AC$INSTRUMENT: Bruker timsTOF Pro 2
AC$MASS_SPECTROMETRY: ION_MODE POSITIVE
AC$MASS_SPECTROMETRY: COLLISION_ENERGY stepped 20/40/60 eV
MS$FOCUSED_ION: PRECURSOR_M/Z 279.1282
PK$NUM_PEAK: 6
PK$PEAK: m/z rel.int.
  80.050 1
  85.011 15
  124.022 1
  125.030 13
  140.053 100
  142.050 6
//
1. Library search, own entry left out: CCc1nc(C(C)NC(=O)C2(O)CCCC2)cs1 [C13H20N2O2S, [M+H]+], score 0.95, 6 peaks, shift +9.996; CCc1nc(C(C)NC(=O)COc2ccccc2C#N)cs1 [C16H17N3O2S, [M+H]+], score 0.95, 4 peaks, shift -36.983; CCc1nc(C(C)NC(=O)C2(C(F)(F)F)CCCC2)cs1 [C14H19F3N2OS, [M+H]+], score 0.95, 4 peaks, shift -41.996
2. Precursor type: [M+H]+
3. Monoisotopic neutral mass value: 278.1201
4. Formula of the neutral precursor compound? C13H18N4OS
5. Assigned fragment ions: 140.053 C7H10NS+, 125.030 C6H7NS+
6. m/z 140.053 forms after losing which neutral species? C6H9N3O
7. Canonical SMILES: CCc1nc(C(C)NCc2nc(C3CC3)no2)cs1
